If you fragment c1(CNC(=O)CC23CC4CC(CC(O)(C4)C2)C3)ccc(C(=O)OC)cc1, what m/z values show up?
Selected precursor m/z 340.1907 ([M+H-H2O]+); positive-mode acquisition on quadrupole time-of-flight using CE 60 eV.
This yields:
121.065 100
91.055 34
77.039 27
149.060 19
105.070 18
93.070 12
118.042 8
90.047 8
CCS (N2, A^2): 190.3
